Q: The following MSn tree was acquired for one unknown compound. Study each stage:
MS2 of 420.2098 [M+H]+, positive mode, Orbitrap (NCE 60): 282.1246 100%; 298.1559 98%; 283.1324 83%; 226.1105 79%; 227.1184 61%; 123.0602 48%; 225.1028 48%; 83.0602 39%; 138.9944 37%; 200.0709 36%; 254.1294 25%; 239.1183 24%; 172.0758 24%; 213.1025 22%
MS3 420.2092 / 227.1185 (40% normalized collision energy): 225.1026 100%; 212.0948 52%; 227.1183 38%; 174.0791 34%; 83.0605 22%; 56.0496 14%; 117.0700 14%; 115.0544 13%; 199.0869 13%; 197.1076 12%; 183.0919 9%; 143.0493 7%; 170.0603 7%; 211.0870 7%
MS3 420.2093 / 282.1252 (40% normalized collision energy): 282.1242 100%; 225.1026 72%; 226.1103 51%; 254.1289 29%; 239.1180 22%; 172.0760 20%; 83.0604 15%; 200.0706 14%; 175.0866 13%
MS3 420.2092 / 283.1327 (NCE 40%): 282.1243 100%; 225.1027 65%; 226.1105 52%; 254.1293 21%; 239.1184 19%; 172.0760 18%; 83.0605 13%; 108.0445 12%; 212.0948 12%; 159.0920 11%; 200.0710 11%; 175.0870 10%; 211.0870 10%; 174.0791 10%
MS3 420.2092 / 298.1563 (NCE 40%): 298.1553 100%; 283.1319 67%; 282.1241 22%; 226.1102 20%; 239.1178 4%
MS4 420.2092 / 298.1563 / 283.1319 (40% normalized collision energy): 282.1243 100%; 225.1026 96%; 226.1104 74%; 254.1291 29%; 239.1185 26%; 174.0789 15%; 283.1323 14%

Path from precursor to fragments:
C25H27FN3O2+, minus C9H11F gives C16H16N3O2+
C25H27FN3O2+, minus C9H10F gives C16H17N3O2+
C25H27FN3O2+, minus C8H7F gives C17H20N3O2+, minus CH3 gives C16H17N3O2+
- MolecularFormula: C25H26FN3O2
- Based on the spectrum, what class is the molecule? Organoheterocyclic compounds > Azoles > Imidazoles
- Identify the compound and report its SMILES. c1nc(C)cn1-c1ccc(C=C2CCCN(C(C)c3ccc(F)cc3)C2=O)cc1OC
